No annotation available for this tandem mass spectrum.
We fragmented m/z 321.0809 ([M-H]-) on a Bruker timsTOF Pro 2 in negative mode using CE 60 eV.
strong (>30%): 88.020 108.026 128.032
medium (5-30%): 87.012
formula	C14H12F2N4O3
smiles	O=C(NCc1nc(C2CC2)no1)C(=O)Nc1cc(F)cc(F)c1
